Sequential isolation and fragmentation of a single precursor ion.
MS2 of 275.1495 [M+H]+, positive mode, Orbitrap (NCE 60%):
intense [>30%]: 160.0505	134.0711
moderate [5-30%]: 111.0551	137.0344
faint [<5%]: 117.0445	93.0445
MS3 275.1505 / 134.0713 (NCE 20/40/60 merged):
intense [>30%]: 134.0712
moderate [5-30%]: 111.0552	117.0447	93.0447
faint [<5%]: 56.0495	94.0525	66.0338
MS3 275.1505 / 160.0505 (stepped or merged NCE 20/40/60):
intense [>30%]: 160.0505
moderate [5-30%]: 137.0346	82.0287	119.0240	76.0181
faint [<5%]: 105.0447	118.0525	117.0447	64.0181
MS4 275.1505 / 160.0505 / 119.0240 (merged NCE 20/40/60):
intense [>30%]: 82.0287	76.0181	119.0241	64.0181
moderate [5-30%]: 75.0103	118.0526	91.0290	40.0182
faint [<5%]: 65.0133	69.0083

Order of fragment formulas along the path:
C14H19N4O2+, minus C7H11NO2 gives C7H8N3+
C14H19N4O2+, minus C6H13NO gives C8H6N3O+, minus C2H3N gives C6H3N2O+
- Assigned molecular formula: C14H18N4O2
- Structure, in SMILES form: CC1(NC(=O)Nc2ccn3ccnc3c2)CCCOC1
